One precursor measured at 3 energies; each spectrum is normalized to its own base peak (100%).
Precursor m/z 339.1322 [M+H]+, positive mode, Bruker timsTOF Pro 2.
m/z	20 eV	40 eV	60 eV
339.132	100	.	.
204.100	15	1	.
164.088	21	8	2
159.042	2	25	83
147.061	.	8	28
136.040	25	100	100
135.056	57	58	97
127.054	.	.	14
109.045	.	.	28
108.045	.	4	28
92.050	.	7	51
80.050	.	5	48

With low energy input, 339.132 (C17H18F3N2O2+) is the prominent product ion; with high energy input, 136.040 (C7H6NO2+) is.
Fragments: 204.100 C10H13F3N+; 159.042 C8H6F3+; 147.061 C10H8F+; 136.040 C7H6NO2+; 135.056 C7H7N2O+; 109.045 C7H6F+; 108.045 C6H6NO+; 92.050 C6H6N+
Formula: C17H17F3N2O2
Smiles: Cc1cc(=O)c(C(=O)NC(C)Cc2ccccc2C(F)(F)F)c[nH]1
